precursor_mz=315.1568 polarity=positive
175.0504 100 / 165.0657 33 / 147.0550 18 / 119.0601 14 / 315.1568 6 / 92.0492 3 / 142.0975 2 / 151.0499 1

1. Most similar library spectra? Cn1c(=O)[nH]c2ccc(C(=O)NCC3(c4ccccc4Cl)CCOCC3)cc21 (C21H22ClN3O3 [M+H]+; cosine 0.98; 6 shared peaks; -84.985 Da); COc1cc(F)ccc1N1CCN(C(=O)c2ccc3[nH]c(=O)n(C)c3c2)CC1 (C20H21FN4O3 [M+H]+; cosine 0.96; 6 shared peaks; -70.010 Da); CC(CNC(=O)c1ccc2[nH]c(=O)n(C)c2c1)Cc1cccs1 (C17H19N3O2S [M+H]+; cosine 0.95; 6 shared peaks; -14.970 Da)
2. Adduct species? [M+H]+
3. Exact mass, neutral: 314.1491
4. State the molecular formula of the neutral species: C15H18N6O2
5. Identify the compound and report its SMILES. C(C)(C)c1n[nH]c(CNC(=O)c2ccc3[nH]c(=O)n(C)c3c2)n1
6. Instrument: Orbitrap ID-X
7. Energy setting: stepped or merged NCE 20/30/60
